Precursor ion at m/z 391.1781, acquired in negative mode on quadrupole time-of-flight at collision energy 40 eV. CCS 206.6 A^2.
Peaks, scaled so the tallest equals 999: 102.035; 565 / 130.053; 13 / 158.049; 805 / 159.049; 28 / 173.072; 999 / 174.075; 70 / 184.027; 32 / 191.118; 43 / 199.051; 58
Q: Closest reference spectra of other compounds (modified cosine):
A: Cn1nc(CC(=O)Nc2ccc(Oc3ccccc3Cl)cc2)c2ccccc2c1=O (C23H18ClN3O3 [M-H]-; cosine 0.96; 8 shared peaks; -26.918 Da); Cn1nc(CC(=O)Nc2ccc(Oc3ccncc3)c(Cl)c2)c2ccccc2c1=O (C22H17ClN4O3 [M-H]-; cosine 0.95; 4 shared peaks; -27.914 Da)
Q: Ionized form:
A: [M-H]-
Q: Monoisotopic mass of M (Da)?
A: 392.1848
Q: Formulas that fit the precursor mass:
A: C22H24N4O3 (+1.4 ppm), C22H27ClF2N2 (+5.8 ppm), C20H23F3N4O (+7.6 ppm); 92 CHNOPSFCl formulas within 10 ppm
Q: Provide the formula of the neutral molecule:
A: C22H24N4O3
Q: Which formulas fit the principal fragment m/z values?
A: 199.051 C11H7N2O2-, 191.118 C11H15N2O-, 184.027 C10H4N2O2-, 173.072 C10H9N2O-, 158.049 C9H6N2O-, 102.035 C7H4N-
Q: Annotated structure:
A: CCN(CC)C(=O)c1ccc(NC(=O)Cc2nn(C)c(=O)c3ccccc23)cc1
